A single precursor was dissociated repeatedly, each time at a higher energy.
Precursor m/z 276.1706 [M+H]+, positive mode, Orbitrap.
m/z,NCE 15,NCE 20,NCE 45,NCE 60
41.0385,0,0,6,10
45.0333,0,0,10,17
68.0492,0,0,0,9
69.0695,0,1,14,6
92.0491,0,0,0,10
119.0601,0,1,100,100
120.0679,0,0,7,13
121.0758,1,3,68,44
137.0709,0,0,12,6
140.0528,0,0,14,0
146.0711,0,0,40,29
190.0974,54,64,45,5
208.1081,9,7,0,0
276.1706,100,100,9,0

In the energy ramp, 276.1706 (C15H22N3O2+) starts as the base peak and 119.0601 (C7H7N2+) ends as it.
FORMULA: C15H21N3O2
SMILES: CCC1(C)COCCN1C(=O)c1ccnc(C2CC2)n1
